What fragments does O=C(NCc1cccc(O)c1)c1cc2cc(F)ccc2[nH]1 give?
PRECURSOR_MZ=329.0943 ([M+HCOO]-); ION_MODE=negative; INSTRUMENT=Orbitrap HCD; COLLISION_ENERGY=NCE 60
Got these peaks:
#;m/z;RA;annotation
1;134.0407;100;C8H5FN-
2;41.9981;18;CNO-
3;148.0400;16;C8H6NO2-
4;120.0451;5;C7H6NO-
5;177.0464;4;C9H6FN2O-
6;114.0345;3;C8H4N-
7;122.0607;2;C7H8NO-
